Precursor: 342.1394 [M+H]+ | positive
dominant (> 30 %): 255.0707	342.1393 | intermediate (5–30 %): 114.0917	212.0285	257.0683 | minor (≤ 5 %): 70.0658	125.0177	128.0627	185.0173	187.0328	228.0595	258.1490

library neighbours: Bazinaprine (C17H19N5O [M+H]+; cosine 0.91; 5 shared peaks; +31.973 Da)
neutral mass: 341.1310
formula: C17H19N5OS
smiles: c1ccc(-c2nsc3c(NCCN4CCOCC4)ncnc23)cc1
instrument: Bruker timsTOF Pro 2
collision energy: 20/40/60 eV combined
ccs: 184.3
